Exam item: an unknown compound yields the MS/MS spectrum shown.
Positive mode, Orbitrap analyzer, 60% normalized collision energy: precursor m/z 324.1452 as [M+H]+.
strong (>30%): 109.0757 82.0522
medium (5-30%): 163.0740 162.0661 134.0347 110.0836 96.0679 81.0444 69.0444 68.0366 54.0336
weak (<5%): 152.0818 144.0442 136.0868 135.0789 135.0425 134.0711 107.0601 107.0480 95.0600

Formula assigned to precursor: C17H18N5O2+
Q: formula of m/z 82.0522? C4H6N2+
Which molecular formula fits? C17H17N5O2
double_bond_equivalents: 12
Moieties: aniline nitrogen, nitrile, benzene ring, imidazole
Tentative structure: N#Cc1nc(COc2ccccc2)oc1NCCCn1ccnc1
